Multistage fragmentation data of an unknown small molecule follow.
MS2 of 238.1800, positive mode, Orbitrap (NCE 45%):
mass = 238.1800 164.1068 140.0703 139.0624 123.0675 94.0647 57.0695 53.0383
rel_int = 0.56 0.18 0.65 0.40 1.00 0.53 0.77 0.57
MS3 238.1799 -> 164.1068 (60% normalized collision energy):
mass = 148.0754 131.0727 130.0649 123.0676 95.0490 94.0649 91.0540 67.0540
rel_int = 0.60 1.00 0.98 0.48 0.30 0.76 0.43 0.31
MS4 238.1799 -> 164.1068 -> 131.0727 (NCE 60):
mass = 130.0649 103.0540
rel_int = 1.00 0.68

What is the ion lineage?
C14H24NO2+ -(C4H10O)-> C10H14NO+ -(CH5O)-> C9H9N+
Question: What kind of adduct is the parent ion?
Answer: [M+H]+
Question: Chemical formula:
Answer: C14H23NO2
Question: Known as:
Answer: Piroctone
Question: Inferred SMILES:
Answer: Cc1cc(CC(C)CC(C)(C)C)n(O)c(=O)c1
